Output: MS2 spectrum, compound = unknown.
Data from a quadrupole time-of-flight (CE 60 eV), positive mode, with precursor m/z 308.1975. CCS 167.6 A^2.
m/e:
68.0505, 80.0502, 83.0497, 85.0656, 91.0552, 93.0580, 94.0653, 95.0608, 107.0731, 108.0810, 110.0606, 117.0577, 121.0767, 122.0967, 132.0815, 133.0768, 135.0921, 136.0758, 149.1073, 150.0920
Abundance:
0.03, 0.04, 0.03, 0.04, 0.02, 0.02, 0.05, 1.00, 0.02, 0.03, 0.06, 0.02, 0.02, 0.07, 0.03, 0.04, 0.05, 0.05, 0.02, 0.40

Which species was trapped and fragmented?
[M+H]+
Deduce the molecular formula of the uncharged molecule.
C16H25N3O3
Resolved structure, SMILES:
COC1(C(=O)N2CCC(Cc3cnn(C)c3)C2)CCOCC1
